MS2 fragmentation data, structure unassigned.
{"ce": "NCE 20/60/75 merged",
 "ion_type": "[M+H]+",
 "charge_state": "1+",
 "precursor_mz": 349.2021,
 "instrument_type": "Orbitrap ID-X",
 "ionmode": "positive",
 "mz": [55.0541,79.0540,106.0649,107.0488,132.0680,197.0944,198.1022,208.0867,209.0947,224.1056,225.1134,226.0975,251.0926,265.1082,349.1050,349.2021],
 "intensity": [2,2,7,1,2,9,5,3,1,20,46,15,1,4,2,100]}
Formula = C21H24N4O
Smiles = Cc1ccn2cc(-c3ccc(NC(=O)CCC4CCCC4)cc3)nc2n1
Name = 3-CYCLOPENTYL-N-(4-{7-METHYLIMIDAZO[1,2-A]PYRIMIDIN-2-YL}PHENYL)PROPANAMIDE
